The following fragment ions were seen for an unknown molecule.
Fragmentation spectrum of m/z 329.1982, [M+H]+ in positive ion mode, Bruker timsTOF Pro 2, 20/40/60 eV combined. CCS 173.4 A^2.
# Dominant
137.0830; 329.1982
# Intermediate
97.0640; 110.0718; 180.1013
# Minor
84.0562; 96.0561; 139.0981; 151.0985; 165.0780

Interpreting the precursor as [M+H]+ gives M = 329.1982 - 1.0073, i.e. 328.1909 Da.
Of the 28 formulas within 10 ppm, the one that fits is C18H24N4O2 (+3.0 ppm, RDBE 9).
Consistent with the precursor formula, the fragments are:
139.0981 C6H11N4+, loss of C12H14O2
137.0830 C6H9N4+, loss of C12H16O2
110.0718 C5H8N3+, loss of C13H17NO2
96.0561 C4H6N3+, loss of C14H19NO2
Fragment-to-structure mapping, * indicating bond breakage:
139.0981 *N1CCn2c(C)nnc2C1
137.0830 *N1CCn2c(C)nnc2C1
Result: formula C18H24N4O2, SMILES Cc1ccc(C(C)C)cc1OCC(=O)N1CCn2c(C)nnc2C1
